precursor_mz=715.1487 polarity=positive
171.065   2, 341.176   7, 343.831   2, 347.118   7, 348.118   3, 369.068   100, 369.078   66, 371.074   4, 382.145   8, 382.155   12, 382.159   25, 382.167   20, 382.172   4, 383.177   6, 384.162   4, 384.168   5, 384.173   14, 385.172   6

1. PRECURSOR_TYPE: [2M+Na]+
2. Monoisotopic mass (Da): 346.0810
3. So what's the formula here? C17H18N2O2S2
4. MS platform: Bruker timsTOF Pro 2
5. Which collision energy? 20 eV
6. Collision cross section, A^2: 253.8
